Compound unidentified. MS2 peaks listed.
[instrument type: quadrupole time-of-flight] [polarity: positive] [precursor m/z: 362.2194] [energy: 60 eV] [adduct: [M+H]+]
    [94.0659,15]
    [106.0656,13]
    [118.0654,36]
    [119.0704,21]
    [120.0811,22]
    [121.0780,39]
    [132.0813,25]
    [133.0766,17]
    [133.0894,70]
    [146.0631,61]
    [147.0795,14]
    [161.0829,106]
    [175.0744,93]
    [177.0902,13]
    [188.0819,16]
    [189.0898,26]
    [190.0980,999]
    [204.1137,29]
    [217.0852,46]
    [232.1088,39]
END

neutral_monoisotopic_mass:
361.2114
Give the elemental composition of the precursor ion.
C18H28N5O3+
Annotated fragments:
232.1088 C12H14N3O2+; 190.0980 C10H12N3O+; 121.0780 C7H9N2+
How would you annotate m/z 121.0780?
C7H9N2+
Precursor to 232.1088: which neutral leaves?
C6H14N2O
Which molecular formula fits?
C18H27N5O3
Unsaturation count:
8
Can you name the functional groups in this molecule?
amide, pyridine, pyrazole
Can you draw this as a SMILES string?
Cc1nc2c(c(C)c1CCC(=O)NCC(=O)NC(C)(C)C)c(=O)[nH]n2C
